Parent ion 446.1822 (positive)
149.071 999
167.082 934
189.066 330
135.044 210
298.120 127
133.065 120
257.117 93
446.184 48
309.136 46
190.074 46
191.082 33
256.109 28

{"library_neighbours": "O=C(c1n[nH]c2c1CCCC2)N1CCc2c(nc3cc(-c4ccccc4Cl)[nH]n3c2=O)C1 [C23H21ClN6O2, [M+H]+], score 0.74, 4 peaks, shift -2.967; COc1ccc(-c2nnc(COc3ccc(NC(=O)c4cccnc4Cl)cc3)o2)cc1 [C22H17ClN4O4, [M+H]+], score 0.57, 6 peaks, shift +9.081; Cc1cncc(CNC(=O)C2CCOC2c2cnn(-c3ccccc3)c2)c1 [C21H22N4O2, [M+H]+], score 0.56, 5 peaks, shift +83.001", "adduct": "[M+H]+", "formula": "C24H23N5O4", "name": "N-(4-{[5-(4-methoxyphenyl)-1,3,4-oxadiazol-2-yl]methoxy}phenyl)-4,5,6,7-tetrahydro-1H-indazole-3-carboxamide", "smiles": "COc1ccc(-c2nnc(COc3ccc(NC(=O)c4n[nH]c5c4CCCC5)cc3)o2)cc1", "instrument": "Orbitrap ID-X", "collision_energy": "NCE 30%"}
